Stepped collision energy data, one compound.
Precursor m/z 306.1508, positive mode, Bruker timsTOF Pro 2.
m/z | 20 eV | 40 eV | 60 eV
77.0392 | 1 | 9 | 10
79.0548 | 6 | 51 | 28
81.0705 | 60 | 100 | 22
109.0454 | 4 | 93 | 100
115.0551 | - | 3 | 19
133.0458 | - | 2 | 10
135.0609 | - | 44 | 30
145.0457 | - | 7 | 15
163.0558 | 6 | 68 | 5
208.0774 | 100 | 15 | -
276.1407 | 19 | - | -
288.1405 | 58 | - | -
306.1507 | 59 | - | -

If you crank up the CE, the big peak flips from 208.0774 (C11H11FNO2+) to 109.0454 (C7H6F+).
1. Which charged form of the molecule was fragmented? [M+H]+
2. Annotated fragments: 288.1405 C17H19FNO2+, 276.1407 C16H19FNO2+, 208.0774 C11H11FNO2+, 163.0558 C10H8FO+, 145.0457 C10H6F+, 135.0609 C9H8F+, 109.0454 C7H6F+, 81.0705 C6H9+
3. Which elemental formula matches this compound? C17H20FNO3
4. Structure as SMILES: O=C1CC(Cc2ccc(F)cc2)C(=O)N1CCC1CCCO1
